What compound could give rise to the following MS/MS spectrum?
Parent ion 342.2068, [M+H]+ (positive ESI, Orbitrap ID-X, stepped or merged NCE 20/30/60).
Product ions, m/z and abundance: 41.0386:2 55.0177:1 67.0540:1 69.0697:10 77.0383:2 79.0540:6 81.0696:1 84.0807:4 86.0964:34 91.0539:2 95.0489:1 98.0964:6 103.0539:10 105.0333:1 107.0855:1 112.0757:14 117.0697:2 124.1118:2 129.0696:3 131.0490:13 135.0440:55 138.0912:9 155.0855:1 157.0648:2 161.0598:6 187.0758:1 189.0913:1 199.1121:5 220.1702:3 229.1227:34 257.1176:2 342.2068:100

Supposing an [M+H]+ ion, M works out to 342.2068 - 1.0073 = 341.1995 Da.
Candidates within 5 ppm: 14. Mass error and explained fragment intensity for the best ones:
C21H27NO3 +1.3 ppm, 100%
C16H28ClN5O +3.8 ppm, 90%
C15H28N5O2P +4.3 ppm, 81%
Fragment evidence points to C21H27NO3; deviation +1.3 ppm, 9 rings plus double bonds.
Working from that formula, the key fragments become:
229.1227 C15H17O2+, loss of C6H11NO
135.0440 C8H7O2+, loss of C13H21NO
131.0490 C9H7O+, loss of C12H21NO2
112.0757 C6H10NO+, loss of C15H18O2
86.0964 C5H12N+, loss of C16H16O3
Fragment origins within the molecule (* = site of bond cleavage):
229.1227 *C=CCCCCC=Cc1ccc2c(c1)OCO2
112.0757 *C(=O)N1CCCCC1
86.0964 *N1CCCCC1
Identified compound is Pipernonaline; C21H27NO3; O=C(C=CCCCCC=Cc1ccc2c(c1)OCO2)N1CCCCC1
Positional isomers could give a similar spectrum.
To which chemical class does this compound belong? Organoheterocyclic compounds / Benzodioxoles
Family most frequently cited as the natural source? Piperaceae
